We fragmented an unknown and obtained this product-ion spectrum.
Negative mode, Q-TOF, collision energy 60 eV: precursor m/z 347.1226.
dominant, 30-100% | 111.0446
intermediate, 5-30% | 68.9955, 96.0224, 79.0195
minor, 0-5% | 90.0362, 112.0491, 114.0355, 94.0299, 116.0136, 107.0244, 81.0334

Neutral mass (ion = [M-H]-): 347.1226 + 1.0073 = 348.1299 Da.
Against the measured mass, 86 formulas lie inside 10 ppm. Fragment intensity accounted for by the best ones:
C15H19F3N2O4 +0.5 ppm, 100%
C8H19F3N8O2S -1.4 ppm, 98%
C9H20F3N6O3P +3.5 ppm, 99%
Rather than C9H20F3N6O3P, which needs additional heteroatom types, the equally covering C15H19F3N2O4 is selected (+0.5 ppm, RDBE 6).
Explaining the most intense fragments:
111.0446 C6H7O2-, loss of C9H11F3N2O2
79.0195 C5H3O-, loss of C10H15F3N2O3
68.9955 CF3-, loss of C14H18N2O4
Likely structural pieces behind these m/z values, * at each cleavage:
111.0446 *c1ccc(COC)o1
79.0195 *Cc1ccc(*)o1
68.9955 *C(F)(F)F
Structure: C1(C(F)(F)F)CCC(NC(=O)c2ccc(COC)o2)CN1C(C)=O (C15H19F3N2O4).
